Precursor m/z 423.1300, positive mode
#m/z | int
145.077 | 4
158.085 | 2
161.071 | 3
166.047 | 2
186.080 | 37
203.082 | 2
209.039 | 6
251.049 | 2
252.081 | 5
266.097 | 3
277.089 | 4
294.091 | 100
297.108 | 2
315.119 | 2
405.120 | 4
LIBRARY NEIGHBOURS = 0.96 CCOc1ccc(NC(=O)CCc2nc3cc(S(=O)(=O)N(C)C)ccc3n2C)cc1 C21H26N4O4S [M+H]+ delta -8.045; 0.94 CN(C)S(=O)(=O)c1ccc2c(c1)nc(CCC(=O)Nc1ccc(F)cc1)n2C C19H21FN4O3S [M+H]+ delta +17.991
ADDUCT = [M+H]+
FORMULA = C19H20F2N4O3S
RDBE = 11
SMILES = CN(C)S(=O)(=O)c1ccc2c(c1)nc(CCC(=O)Nc1ccc(F)c(F)c1)n2C
NAME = N-(3,4-difluorophenyl)-3-[5-(dimethylsulfamoyl)-1-methyl-1H-1,3-benzodiazol-2-yl]propanamide
INSTRUMENT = Bruker timsTOF Pro 2
COLLISION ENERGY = 40 eV
CCS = 206.9
